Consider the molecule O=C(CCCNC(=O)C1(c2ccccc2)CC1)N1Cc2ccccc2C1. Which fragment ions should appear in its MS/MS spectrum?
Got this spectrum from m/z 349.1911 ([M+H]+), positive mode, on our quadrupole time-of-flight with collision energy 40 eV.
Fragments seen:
91.055 = 5
115.055 = 14
117.070 = 100
120.081 = 4
146.061 = 11
187.123 = 5
188.108 = 29
Ion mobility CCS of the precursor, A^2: 191.9
